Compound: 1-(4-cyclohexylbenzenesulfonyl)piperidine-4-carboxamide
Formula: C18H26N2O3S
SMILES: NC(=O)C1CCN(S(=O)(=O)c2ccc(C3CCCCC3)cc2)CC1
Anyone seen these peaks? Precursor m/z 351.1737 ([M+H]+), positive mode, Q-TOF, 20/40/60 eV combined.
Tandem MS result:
strong (>30%): 91.0550 [C7H7+] 159.1176 [C12H15+] 187.1238 223.0797 [C12H15O2S+] 306.1535 [C17H24NO2S+] 334.1483 [C18H24NO3S+]
medium (5-30%): 82.0661 [C5H8N+] 105.0706 [C8H9+] 117.0707 [C9H9+] 131.0863 [C10H11+] 252.1062 [C13H18NO2S+] 351.1748 [C18H27N2O3S+]
CCS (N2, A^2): 185.7
